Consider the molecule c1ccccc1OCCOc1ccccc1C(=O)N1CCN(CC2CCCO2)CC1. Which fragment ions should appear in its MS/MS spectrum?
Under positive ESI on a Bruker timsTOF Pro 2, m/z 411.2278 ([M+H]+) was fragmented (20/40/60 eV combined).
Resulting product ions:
          MZ        Abund          Ion
======================================
      77.039           18        C6H5+
      91.055           36        C7H7+
      93.070            4        C7H9+
      95.049           62       C6H7O+
     103.055            3        C8H7+
     107.049            4       C7H7O+
     119.050           38       C8H7O+
     121.029           10      C7H5O2+
     121.065            7       C8H9O+
     123.045            8      C7H7O2+
     147.044            8      C9H7O2+
     241.087           16    C15H13O3+
     411.229          100  C24H31N2O4+
CCS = 196.5
